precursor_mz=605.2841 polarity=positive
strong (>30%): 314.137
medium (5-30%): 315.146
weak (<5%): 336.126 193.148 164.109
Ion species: [2M+Na]+
State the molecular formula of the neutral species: C16H21NO4
Deduce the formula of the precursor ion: C32H42N2NaO8+
Assigned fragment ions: 314.137 C16H21NNaO4+
SMILES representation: Cc1cccc(OC(C)C(=O)N2CCC(C)(C(=O)O)C2)c1
Instrument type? Bruker timsTOF Pro 2
Which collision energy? 40 eV
Collision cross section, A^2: 235.6
